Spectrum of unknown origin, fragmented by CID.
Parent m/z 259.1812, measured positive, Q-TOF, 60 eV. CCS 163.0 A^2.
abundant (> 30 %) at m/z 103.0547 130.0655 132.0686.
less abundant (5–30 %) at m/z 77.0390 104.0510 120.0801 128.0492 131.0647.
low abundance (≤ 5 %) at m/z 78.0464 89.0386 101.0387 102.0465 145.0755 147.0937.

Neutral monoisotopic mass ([M+H]+): 259.1812 - 1.0073 = 258.1739 Da
7 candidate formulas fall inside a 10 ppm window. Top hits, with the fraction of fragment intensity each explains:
C13H23FN2O2 -1.7 ppm, 8%
C16H22N2O +2.8 ppm, 92%
C6H20F2N8O +4.3 ppm, 2%
C9H19FN8 +8.7 ppm, 35%
m/z 147.0937 fits C16H22N2O (as C9H11N2+) and rules out C9H19FN8.
Assigned: C16H22N2O; ppm error +2.8; rings + double bonds 7.
Fragment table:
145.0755 C9H9N2+, loss of C7H14O
132.0686 C8H8N2+, loss of C8H15O
130.0655 C9H8N+, loss of C7H15NO
128.0492 C9H6N+, loss of C7H17NO
77.0390 C6H5+, loss of C10H18N2O; phenyl
The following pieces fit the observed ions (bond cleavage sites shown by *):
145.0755 *Nc1c(C)[nH]c2ccccc12
132.0686 *Nc1c(*)[nH]c2ccccc12
130.0655 *c1c(C)[nH]c2ccccc12
128.0492 *c1c(C)[nH]c2ccccc12
The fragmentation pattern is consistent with Cc1[nH]c2ccccc2c1NC(=O)C(C)C(C)(C)C, formula C16H22N2O.
